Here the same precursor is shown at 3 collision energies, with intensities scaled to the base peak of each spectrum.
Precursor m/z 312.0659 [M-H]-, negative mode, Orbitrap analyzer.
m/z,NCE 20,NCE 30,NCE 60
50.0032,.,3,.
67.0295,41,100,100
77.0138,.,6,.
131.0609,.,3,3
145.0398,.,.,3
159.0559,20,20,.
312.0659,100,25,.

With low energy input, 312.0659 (C15H11ClN5O-) is the prominent product ion; with high energy input, 67.0295 (C3H3N2-) is.
1. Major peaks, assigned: 67.0295 C3H3N2-
2. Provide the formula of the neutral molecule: C15H12ClN5O
3. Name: N-(3-chloro-2-methylphenyl)-6-(1H-imidazol-1-yl)pyridazine-3-carboxamide
4. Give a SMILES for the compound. Cc1c(Cl)cccc1NC(=O)c1ccc(-n2ccnc2)nn1
